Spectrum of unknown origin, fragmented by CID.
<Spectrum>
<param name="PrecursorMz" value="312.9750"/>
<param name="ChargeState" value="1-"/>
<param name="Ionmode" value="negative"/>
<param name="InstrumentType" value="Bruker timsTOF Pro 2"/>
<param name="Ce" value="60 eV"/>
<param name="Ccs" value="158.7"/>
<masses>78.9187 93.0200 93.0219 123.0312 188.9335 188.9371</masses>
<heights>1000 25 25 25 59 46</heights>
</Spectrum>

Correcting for [M-H]-, the parent compound comes out at 312.9750 + 1.0073 = 313.9823 Da.
Allowing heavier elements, C10H8BrFN4O2 fits at +2.6 ppm (RDBE 8).
What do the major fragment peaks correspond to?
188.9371 C6H3BrFO-, loss of C4H4N4O
78.9187 Br-, loss of C10H7FN4O2; bromide
Q: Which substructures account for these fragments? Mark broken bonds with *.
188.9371 *Oc1ccc(Br)cc1F
The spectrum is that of 2-(4-bromo-2-fluorophenoxy)-N-(4H-1,2,4-triazol-3-yl)acetamide, C10H8BrFN4O2, SMILES O=C(COc1ccc(Br)cc1F)Nc1nnc[nH]1.
Heads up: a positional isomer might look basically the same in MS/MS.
